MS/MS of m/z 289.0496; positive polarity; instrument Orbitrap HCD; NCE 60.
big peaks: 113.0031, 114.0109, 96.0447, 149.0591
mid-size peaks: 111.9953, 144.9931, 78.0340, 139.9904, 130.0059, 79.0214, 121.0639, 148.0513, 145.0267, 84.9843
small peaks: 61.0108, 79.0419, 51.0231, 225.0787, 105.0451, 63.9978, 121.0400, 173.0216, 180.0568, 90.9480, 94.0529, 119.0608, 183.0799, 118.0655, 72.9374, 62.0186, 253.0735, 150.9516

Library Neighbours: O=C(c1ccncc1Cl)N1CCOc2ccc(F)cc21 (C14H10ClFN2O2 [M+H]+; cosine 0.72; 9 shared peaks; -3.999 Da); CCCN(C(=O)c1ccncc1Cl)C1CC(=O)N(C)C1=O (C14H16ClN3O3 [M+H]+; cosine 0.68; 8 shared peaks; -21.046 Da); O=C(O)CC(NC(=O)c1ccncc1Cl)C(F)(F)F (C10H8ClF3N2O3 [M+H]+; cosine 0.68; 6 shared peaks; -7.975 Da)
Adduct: [M+H]+
Formula: C13H9ClN4O2
Precursor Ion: C13H10ClN4O2+
Smiles: O=C(Nc1ccc2[nH]c(=O)[nH]c2c1)c1ccncc1Cl
